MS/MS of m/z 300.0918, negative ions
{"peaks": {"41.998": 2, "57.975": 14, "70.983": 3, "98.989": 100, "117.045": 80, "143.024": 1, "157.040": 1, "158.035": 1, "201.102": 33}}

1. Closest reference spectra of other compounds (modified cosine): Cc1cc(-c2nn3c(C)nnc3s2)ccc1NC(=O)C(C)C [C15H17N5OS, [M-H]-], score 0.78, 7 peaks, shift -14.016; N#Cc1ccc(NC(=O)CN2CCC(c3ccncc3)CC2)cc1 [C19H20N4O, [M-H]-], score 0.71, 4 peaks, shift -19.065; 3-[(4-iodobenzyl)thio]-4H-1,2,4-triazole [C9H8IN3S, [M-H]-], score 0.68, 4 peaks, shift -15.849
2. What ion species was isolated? [M-H]-
3. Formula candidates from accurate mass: C13H17ClFN3O2 (-0.9 ppm), C14H15N5OS (-2.2 ppm), C8H14F3N5O4 (-2.4 ppm), C16H16ClN3O (+2.9 ppm); 16 CHNOPSFCl formulas within 5 ppm
4. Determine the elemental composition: C14H15N5OS
5. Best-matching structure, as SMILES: CC(C)CC(=O)Nc1cccc(-c2nn3cnnc3s2)c1
6. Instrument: Orbitrap ID-X
7. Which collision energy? NCE 60
